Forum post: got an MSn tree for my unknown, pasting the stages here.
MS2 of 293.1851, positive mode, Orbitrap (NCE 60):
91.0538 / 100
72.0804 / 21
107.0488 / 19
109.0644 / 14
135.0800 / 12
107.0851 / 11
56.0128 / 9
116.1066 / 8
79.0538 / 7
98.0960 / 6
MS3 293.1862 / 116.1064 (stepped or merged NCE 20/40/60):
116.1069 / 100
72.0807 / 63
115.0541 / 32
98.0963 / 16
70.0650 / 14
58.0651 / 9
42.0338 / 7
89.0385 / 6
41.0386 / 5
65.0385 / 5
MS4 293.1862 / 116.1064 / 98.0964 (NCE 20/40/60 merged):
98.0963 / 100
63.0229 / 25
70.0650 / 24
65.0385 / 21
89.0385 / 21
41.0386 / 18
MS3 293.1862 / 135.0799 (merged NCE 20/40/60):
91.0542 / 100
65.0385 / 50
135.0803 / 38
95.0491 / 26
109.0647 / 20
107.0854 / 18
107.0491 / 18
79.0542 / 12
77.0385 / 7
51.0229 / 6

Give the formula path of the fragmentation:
C16H25N2O3+, minus C10H11NO2 gives C6H14NO+, minus H2O gives C6H12N+
C16H25N2O3+, minus C7H14N2O2 gives C9H11O+
Which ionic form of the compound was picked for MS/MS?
[M+H]+
Molecular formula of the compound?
C16H24N2O3
Molecular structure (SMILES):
O=C(NCc1ccccc1OCC)N1CCCOC(C)C1
